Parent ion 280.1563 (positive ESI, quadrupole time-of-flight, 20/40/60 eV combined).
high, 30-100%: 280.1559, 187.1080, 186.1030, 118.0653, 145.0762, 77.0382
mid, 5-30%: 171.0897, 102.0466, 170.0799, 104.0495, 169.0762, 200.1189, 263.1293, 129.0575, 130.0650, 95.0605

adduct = [M+H]+
neutral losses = H3N (ammonia) to 263.1293
formula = C16H17N5
name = 3,5-dimethyl-1-phenyl-N-[(pyrimidin-2-yl)methyl]-1H-pyrazol-4-amine
smiles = Cc1nn(-c2ccccc2)c(C)c1NCc1ncccn1
